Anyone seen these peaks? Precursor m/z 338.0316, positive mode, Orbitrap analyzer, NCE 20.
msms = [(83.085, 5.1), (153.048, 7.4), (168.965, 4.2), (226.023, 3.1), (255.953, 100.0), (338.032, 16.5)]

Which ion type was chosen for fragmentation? [M+H]+. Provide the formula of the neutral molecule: C14H16BrN3S. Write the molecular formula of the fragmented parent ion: C14H17BrN3S+. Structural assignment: S=c1[nH]nc(-c2ccccc2Br)n1C1CCCCC1.
